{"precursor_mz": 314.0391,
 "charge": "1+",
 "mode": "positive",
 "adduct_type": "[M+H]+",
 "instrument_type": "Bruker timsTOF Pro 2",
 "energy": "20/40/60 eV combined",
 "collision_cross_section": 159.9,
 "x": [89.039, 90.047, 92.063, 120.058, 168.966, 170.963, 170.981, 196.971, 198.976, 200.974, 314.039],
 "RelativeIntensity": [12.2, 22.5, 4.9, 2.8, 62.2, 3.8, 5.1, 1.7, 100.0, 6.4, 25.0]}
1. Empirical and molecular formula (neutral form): C13H16BrNO3
2. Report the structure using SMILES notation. COc1ccc(Br)cc1CN1CCCC1C(=O)O
3. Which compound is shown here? 1-[(5-bromo-2-methoxyphenyl)methyl]pyrrolidine-2-carboxylic acid
